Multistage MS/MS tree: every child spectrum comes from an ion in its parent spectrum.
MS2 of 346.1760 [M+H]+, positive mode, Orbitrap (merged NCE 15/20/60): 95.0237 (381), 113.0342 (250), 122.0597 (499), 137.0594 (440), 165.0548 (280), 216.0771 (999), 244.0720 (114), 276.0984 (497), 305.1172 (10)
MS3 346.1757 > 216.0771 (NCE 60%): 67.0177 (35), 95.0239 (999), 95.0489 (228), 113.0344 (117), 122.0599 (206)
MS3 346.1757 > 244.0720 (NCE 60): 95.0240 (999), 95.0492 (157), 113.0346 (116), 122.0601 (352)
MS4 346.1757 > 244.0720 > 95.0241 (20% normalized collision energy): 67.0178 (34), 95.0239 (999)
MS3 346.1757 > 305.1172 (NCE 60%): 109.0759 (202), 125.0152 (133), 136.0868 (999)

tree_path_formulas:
C18H24N3O4+ -(C7H14O2)-> C11H10N3O2+
C18H24N3O4+ -(C6H14O)-> C12H10N3O3+ -(C8H7NO2)-> C4H3N2O+
C18H24N3O4+ -(H9O2)-> C18H15N3O2+
Formula	C18H23N3O4
Smiles	CCC(CC)n1nccc1C(=O)NC(C(=O)OC)c1cccc(O)c1
